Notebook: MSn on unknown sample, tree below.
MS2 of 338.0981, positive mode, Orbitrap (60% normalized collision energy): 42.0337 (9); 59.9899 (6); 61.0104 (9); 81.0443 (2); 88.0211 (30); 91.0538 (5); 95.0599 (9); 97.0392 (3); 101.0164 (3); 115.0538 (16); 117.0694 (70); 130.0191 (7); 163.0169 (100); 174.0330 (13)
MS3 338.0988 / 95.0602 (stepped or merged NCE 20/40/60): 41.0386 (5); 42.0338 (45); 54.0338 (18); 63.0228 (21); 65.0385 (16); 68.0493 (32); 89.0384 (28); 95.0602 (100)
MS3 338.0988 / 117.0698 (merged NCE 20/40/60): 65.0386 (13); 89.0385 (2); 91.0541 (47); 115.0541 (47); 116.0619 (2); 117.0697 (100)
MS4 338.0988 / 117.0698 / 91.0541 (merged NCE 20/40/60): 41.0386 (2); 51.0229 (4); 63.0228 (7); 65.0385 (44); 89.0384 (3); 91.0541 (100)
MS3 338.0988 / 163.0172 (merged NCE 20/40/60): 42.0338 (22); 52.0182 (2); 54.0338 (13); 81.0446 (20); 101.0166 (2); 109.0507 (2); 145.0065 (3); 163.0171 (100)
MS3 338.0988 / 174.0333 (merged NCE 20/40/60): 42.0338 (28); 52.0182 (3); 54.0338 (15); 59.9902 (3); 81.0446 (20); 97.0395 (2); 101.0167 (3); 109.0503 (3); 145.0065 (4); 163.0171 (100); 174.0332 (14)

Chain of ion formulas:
C15H20N3O2S2+, minus C6H11N3O2S2 gives C9H9+, minus C2H2 gives C7H7+
C15H20N3O2S2+, minus C10H12S gives C5H8N3O2S+
Adduct: [M+H]+
Formula: C15H19N3O2S2
Smiles: Cn1cnc(S(=O)(=O)N2CCSC(c3ccccc3)CC2)c1
